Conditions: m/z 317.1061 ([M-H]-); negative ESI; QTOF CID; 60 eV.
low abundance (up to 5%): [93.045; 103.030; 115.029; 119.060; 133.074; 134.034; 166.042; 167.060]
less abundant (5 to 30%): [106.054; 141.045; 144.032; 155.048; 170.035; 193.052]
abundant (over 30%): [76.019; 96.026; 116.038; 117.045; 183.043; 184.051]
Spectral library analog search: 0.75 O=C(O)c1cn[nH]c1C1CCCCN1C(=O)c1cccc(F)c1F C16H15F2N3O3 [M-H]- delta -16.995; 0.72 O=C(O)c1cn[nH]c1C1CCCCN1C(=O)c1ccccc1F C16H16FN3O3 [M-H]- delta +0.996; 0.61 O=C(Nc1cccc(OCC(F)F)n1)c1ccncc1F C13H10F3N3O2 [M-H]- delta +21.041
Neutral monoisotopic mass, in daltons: 318.1128
Which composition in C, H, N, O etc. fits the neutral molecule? C15H15FN4O3
Rings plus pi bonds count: 10
Functional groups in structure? carboxylic acid, amide, pyridine, piperidine, pyrazole, aryl fluoride
What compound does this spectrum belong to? 5-[1-(3-fluoropyridine-4-carbonyl)piperidin-2-yl]-1H-pyrazole-4-carboxylic acid
Can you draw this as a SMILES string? O=C(O)c1cn[nH]c1C1CCCCN1C(=O)c1ccncc1F
